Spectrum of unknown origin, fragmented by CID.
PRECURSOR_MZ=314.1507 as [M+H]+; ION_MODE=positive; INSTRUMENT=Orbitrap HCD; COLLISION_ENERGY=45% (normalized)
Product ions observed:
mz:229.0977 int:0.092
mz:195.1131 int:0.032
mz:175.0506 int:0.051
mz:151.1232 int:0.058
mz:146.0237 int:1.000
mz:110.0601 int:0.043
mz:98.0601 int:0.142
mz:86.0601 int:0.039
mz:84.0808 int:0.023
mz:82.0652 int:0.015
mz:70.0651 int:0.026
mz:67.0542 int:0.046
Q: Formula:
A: C17H19N3O3
Q: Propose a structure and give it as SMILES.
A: O=C(c1cc2ncccc2o1)N1CCCC(N2CCCC2=O)C1
